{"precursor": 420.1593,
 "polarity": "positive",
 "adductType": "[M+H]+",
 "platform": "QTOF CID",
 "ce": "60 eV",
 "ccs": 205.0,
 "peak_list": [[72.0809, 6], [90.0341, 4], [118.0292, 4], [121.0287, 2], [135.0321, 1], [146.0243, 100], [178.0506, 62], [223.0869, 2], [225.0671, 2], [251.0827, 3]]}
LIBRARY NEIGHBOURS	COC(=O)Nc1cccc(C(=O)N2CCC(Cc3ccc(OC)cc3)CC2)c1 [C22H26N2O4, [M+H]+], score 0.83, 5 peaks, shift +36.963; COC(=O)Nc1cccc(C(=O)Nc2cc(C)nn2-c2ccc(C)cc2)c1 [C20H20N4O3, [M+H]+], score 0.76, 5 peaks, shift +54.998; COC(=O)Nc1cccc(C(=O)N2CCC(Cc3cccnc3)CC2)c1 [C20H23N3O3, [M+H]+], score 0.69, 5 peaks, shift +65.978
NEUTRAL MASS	419.1515
CANDIDATE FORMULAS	C20H25N3O5S (+1.3 ppm), C17H26FN3O6S (-1.5 ppm), C18H30NO6PS (-2.7 ppm); 148 CHNOPSFCl formulas within 10 ppm
FORMULA	C20H25N3O5S
FRAGMENTS	178.0506 C9H8NO3+, 146.0243 C8H4NO2+, 118.0292 C7H4NO+, 90.0341 C6H4N+, 72.0809 C4H10N+
SMILES	CCN(CC)S(=O)(=O)c1ccc(C)c(NC(=O)c2ccc(NC(=O)OC)cc2)c1
